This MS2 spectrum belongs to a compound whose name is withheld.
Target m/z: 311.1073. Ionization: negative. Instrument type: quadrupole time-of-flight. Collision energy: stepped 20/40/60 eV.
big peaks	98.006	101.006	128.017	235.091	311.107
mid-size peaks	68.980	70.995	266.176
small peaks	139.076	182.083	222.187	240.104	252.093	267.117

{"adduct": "[M-H]-", "formula": "C14H20N2O4S", "smiles": "COCc1ncsc1C(=O)NC1(C(=O)O)CCCCCC1"}
